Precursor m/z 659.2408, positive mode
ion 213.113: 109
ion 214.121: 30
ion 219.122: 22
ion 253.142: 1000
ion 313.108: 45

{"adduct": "[2M+Na]+", "formula": "C14H18N6OS", "smiles": "c1cnnc(N2CCCC2CN(C)C(=O)c2snnc2C)c1", "instrument": "Bruker timsTOF Pro 2", "collision_energy": "60 eV", "ccs": "234.4"}
